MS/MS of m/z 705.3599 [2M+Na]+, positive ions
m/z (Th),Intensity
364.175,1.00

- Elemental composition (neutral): C18H23N5O2
- Major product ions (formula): 364.175 C18H23N5NaO2+
- Instrument: Bruker timsTOF Pro 2
- Collision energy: stepped 20/40/60 eV
- CCS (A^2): 256.6
